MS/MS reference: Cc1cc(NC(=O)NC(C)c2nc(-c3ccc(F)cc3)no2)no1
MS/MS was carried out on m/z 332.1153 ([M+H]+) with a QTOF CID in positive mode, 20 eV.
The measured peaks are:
99.0557:11[C4H7N2O+] 125.0350:100[C5H5N2O2+] 165.0468:6[C8H6FN2O+] 168.0770:31[C7H10N3O2+] 208.0888:26[C10H11FN3O+] 332.1163:2[C15H15FN5O3+]
CCS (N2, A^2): 176.3
